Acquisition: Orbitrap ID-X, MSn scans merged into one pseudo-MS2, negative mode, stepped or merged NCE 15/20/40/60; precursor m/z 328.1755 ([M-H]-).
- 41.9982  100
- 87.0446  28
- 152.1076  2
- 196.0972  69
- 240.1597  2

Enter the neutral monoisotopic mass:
329.1838
Which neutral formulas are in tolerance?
C11H28ClN5O4 (-0.6 ppm), C10H28FN7S2 (-1.2 ppm), C16H27NO6 (-3.2 ppm), C14H26F3NO4 (+4.2 ppm), C12H23N7O4 (+4.9 ppm); 14 CHNOPSFCl formulas within 5 ppm
MolecularFormula:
C16H27NO6
Precursor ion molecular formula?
C16H26NO6-
Can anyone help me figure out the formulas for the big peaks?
196.0972 C10H14NO3-; 87.0446 C4H7O2-; 41.9982 CNO-
Into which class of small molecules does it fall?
Organic acids and derivatives > Carboxylic acids and derivatives > Amino acids, peptides, and analogues
What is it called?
Gabapentin enacarbil
Putative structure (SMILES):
CC(OC(=O)NCC1(CC(=O)O)CCCCC1)OC(=O)C(C)C
